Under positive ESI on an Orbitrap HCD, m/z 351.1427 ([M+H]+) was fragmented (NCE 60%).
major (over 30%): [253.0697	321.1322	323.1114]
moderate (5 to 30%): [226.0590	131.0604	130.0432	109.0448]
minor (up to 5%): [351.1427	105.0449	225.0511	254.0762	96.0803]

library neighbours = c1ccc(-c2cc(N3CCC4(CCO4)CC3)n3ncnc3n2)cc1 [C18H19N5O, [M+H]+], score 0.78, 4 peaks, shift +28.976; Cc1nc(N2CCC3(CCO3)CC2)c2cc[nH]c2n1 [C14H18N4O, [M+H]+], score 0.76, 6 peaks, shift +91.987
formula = C17H17F3N4O
fragments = 323.1114 C15H14F3N4O+; 321.1322 C16H16F3N4+; 253.0697 C11H8F3N4+; 226.0590 C10H7F3N3+; 96.0803 C6H10N+
rdbe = 10
smiles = FC(F)(F)c1cc(N2CCC3(CCO3)CC2)nc(-c2ccncc2)n1
